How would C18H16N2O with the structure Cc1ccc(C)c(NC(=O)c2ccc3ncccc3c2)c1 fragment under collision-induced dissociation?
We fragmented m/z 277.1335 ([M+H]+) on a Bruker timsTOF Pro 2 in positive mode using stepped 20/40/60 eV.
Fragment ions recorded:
strong (>30%): 129.058 277.134
medium (5-30%): 102.047 128.050 156.045
weak (<5%): 77.039 121.089 259.123
CCS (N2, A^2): 172.2
